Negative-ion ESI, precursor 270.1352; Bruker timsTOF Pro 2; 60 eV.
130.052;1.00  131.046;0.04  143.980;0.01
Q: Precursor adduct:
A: [M-H]-
Q: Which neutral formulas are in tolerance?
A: C13H21NO5 (+1.9 ppm), C14H17N5O (-3.1 ppm), C6H19ClFN9 (-4.1 ppm), C8H22ClN5O3 (+5.0 ppm), C11H18FN5O2 (-7.3 ppm); 13 CHNOPSFCl formulas within 10 ppm
Q: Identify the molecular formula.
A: C13H21NO5
Q: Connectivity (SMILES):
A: CC1CCC(CCC(=O)N2CCOC(C(=O)O)C2)O1
